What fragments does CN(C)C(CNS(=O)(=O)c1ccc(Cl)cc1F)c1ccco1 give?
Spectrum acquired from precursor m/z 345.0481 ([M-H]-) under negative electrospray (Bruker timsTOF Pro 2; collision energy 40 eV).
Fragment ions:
128.9908 (100), 192.9509 (13), 192.9556 (6), 108.9836 (4)
